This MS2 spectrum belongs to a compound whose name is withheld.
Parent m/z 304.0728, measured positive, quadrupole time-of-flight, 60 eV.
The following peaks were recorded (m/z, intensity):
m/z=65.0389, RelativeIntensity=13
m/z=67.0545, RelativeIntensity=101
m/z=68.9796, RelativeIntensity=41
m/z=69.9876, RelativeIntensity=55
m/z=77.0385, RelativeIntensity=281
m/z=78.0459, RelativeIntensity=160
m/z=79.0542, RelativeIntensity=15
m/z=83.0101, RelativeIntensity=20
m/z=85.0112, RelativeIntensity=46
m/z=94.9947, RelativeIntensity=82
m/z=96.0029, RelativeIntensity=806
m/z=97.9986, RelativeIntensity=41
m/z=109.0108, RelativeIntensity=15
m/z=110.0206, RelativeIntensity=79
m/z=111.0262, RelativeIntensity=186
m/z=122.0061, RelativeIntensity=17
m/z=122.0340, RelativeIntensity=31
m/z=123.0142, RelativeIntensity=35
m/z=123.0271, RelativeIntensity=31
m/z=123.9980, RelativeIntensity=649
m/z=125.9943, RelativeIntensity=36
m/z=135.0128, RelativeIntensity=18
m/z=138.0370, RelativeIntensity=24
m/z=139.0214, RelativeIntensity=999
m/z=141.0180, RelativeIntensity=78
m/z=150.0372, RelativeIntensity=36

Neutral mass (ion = [M+H]+): 304.0728 - 1.0073 = 303.0655 Da.
Candidates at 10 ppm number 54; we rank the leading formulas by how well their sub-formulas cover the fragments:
C12H12F3N3OS +0.7 ppm, 100%
C9H13N5O5S +5.9 ppm, 100%
C11H11F2N3O5 -3.8 ppm, 99%
C12H15F2N3S2 -6.7 ppm, 99%
Fragment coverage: C12H12F3N3OS equals C9H13N5O5S. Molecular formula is C12H12F3N3OS (+0.7 ppm, RDBE 7).
Assign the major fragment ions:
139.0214 C7H7OS+, loss of C5H6F3N3
122.0340 C5H4N3O+, loss of C7H9F3S
111.0262 C6H7S+, loss of C6H6F3N3O
94.9947 C5H3S+, loss of C7H10F3N3O
85.0112 C4H5S+, loss of C8H8F3N3O
Suggested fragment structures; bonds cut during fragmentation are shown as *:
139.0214 *C(=O)c1ccc(CC)s1
122.0340 *Cn1cc(NC(*)=O)cn1
111.0262 *c1ccc(CC)s1
94.9947 *Cc1ccc(*)s1
We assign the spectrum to 5-ethyl-N-[1-(2,2,2-trifluoroethyl)-1H-pyrazol-4-yl]thiophene-2-carboxamide, formula C12H12F3N3OS, SMILES CCc1ccc(C(=O)Nc2cnn(CC(F)(F)F)c2)s1.
